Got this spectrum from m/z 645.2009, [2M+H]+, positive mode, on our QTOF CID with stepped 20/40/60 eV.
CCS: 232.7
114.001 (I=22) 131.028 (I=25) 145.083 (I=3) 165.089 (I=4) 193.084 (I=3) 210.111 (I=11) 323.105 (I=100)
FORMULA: C13H17F3N2O2S
PRECURSOR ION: C26H35F6N4O4S2+
SMILES: O=C(CC1CCC(C(F)(F)F)CC1)NCc1csc(=O)[nH]1
